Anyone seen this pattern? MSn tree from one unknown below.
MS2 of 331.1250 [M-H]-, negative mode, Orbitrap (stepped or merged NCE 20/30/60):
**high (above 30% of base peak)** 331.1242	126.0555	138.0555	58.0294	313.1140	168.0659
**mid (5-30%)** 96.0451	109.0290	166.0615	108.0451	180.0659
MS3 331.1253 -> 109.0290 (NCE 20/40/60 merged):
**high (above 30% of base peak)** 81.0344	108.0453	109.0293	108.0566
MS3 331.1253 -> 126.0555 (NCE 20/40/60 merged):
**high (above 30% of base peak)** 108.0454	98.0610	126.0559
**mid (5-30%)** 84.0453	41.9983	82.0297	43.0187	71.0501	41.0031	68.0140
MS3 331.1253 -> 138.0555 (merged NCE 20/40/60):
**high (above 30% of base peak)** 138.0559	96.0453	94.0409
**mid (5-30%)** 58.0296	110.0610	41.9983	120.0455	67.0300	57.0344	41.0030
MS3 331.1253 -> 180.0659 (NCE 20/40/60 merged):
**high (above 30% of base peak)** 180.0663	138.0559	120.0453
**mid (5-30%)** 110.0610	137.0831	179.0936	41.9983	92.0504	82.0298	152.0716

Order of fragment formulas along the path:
C12H19N4O7- -(C6H14N4O5)-> C6H5O2-
C12H19N4O7- -(C6H11N3O5)-> C6H8NO2-
C12H19N4O7- -(C5H11N3O5)-> C7H8NO2-
C12H19N4O7- -(C3H9N3O4)-> C9H10NO3-
Molecular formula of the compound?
C12H20N4O7
Which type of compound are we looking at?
Carboxylic acid derivatives
Top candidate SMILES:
CC(=O)NC1C(N=C(N)N)C=C(C(=O)O)OC1C(O)C(O)CO
Proper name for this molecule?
Zanamivir
